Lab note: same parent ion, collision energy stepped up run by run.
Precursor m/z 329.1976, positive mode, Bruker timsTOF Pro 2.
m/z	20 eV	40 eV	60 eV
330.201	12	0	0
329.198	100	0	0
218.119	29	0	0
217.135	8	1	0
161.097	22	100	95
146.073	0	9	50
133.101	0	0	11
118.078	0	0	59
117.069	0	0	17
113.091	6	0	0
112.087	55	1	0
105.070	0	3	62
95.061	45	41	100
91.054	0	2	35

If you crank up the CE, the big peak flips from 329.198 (C18H25N4O2+) to 95.061 (C5H7N2+).
Adduct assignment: [M+H]+
State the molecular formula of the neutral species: C18H24N4O2
What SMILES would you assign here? O=C(NCC(=O)NC(C)c1ncc[nH]1)c1ccc(C(C)(C)C)cc1
